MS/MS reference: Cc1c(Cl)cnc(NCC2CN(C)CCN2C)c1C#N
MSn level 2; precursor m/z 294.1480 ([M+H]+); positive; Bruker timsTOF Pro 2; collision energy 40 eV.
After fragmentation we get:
strong (>30%): 84.0809 206.0482 82.0653 70.0654
medium (5-30%): 127.1234 112.0998 72.0812
CCS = 169.7
